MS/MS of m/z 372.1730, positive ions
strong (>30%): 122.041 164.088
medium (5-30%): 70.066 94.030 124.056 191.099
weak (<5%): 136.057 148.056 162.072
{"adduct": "[M+H]+", "candidate_formulas": "C12H21N9O5 (-2.3 ppm), C20H22FN3O3 (+3.2 ppm), C23H21N3O2 (+6.3 ppm), C20H25ClF3N (+8.0 ppm), C17H24ClF2N5 (-8.4 ppm); 71 CHNOPSFCl formulas within 10 ppm", "formula": "C20H22FN3O3", "fragments": "164.088 C10H11FN+, 122.041 C7H5FN+, 70.066 C4H8N+", "smiles": "c1ccnc(C(=O)NC2CCCN(c3ccccc3F)C2=O)c1OC(C)C", "instrument": "Bruker timsTOF Pro 2", "collision_energy": "60 eV", "ccs": "188.7"}
